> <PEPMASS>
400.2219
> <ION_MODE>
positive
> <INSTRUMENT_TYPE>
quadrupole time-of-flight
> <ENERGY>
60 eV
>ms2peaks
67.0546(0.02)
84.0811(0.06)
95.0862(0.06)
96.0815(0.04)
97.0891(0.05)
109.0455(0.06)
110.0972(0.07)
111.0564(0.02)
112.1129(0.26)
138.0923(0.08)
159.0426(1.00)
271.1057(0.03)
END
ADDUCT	[M+H]+
NEUTRAL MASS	399.2134
FORMULA	C20H28F3N3O2
PRECURSOR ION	C20H29F3N3O2+
FRAGMENTS	159.0426 C8H6F3+; 112.1129 C7H14N+; 110.0972 C7H12N+; 97.0891 C6H11N+; 96.0815 C6H10N+; 95.0862 C7H11+; 84.0811 C5H10N+
SMILES	CC(C)(O)C1CCCN1C(=O)NC1CCN(Cc2ccc(C(F)(F)F)cc2)C1
